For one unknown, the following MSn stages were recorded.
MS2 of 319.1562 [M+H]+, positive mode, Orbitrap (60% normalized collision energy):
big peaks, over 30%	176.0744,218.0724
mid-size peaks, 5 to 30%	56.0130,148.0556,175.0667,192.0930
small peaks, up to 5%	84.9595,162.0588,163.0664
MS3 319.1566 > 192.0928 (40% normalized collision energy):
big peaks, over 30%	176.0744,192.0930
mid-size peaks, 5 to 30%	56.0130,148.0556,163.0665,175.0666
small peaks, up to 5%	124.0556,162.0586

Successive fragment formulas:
C16H20FN4O2+ -(C6H9NO2)-> C10H11FN3+
Write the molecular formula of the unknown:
C16H19FN4O2
Identify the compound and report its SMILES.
CC1(NC(=O)NCc2ccc(-n3ccnc3)c(F)c2)CCOC1
